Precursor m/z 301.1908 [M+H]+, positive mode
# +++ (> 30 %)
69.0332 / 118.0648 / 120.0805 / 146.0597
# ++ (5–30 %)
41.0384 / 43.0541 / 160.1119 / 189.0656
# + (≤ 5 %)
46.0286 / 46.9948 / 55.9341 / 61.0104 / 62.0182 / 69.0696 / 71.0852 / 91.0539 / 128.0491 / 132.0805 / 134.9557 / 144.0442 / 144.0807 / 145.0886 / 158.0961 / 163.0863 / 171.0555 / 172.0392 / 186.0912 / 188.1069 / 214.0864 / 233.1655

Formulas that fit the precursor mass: C18H24N2O2 (-0.8 ppm), C15H28ClF3 (+1.2 ppm), C11H24N8S (-3.1 ppm), C13H27F3N2S (-3.9 ppm), C15H25FN2O3 (-4.7 ppm); 11 CHNOPSFCl formulas within 5 ppm
Candidate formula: C18H24N2O2
Label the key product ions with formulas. 146.0597 C9H8NO+; 120.0805 C8H10N+; 118.0648 C8H8N+; 69.0332 C4H5O+; 41.0384 C3H5+
What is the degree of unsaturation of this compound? 8
Tentative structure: CC(C)CCNC(=O)c1cccc2c1CCN2C(=O)C1CC1
What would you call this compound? 1-CYCLOPROPANECARBONYL-N-(3-METHYLBUTYL)-2,3-DIHYDRO-1H-INDOLE-4-CARBOXAMIDE
MS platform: Orbitrap ID-X
Which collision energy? 60% (normalized)
